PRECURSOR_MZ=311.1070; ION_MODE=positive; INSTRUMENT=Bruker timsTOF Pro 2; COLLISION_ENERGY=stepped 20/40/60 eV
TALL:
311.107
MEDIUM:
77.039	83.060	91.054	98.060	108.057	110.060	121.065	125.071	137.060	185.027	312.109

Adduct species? [M+H]+. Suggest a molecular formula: C14H18N2O4S. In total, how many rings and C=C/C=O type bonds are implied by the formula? 7. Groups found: methoxy, sulfonamide, benzene ring. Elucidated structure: COc1ccc(S(=O)(=O)NCc2oc(C)nc2C)c(C)c1.
